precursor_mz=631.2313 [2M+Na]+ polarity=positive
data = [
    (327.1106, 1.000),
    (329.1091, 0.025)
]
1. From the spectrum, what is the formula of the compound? C19H16N2O2
2. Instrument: Bruker timsTOF Pro 2
3. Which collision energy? 40 eV
4. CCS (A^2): 265.6
